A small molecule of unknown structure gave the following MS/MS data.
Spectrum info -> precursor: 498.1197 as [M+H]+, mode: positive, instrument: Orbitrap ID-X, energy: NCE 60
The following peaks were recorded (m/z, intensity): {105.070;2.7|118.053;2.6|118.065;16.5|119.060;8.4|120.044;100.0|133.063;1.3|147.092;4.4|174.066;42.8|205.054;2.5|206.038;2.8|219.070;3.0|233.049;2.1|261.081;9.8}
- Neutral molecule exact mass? 497.1126
- Give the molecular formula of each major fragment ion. 261.081 C12H13N4OS+
- MolecularFormula: C22H23N7OS3
- Key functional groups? amide; aniline nitrogen; thioether; benzene ring
- Structure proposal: n1nc(NC(=O)CSc2nnc(-c3ccc(N)cc3)n2CC)sc1SCc1cccc(C)c1
